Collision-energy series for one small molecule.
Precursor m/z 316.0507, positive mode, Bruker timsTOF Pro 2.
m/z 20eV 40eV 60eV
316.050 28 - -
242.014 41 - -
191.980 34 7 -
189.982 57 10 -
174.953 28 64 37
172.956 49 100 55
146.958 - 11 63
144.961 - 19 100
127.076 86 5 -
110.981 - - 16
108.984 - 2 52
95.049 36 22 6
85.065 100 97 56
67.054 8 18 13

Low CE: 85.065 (C5H9O+) most intense. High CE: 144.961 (C6H3Cl2+) most intense.
What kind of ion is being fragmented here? [M+H]+
Formula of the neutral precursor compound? C14H15Cl2NO3
Can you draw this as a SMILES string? COC(=O)CC(NC(=O)c1cccc(Cl)c1Cl)C1CC1
